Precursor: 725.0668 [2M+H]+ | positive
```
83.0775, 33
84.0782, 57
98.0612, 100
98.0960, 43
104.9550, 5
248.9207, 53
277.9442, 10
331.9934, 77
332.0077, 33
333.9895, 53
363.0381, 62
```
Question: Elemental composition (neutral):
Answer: C13H19BrN2O3S
Question: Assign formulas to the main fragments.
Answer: 248.9207 C7H6BrO3S+, 98.0960 C6H12N+
Question: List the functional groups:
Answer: methoxy; secondary amine; sulfonamide; benzene ring; piperidine; aryl bromide
Question: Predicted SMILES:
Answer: CNC1CCCN(S(=O)(=O)c2cc(Br)ccc2OC)C1
Question: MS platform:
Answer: Bruker timsTOF Pro 2
Question: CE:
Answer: 60 eV
Question: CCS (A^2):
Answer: 246.6
